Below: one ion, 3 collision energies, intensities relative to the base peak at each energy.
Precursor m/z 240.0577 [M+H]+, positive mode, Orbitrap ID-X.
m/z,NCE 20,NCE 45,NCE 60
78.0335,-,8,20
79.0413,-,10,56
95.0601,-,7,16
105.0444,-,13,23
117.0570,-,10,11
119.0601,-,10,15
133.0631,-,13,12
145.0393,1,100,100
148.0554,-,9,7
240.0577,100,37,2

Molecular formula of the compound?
C10H7F2N3O2
Q: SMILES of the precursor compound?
O=C(O)c1cnn(-c2ccncc2)c1C(F)F
